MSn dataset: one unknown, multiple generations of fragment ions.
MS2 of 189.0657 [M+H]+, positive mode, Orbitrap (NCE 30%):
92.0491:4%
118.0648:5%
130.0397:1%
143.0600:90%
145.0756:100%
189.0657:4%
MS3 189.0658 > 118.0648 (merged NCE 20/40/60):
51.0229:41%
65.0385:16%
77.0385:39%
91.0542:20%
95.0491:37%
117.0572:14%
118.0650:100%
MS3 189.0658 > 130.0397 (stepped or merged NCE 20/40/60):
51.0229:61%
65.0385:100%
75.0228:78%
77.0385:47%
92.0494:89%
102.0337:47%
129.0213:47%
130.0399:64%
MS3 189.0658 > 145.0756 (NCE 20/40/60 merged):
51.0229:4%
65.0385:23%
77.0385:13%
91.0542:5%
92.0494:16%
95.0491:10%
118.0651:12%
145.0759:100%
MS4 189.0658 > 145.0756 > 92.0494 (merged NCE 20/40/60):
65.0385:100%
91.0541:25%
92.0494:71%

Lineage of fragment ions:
C10H9N2O2+ -(CO2)-> C9H9N2+ -(C3H3N)-> C6H6N+
What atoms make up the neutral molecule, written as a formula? C10H8N2O2
Top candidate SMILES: c1ccc2nc(C)c(C(=O)O)nc2c1
Exam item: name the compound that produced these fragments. 3-methylquinoxaline-2-carboxylic acid
